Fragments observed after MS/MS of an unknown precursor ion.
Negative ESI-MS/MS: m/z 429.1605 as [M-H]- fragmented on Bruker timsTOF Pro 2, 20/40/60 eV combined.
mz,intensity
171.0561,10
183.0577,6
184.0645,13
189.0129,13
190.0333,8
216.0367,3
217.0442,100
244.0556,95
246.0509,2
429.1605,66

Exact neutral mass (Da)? 430.1675. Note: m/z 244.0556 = C12H10N3OS-. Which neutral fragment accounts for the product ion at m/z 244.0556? C9H15NO3. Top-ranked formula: C21H26N4O4S. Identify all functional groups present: lactam, methoxy, urea, benzene ring, thiazole. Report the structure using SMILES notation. COC1(C(C)NC(=O)Nc2nc(-c3ccc4c(c3)CCC(=O)N4)cs2)CCOCC1.
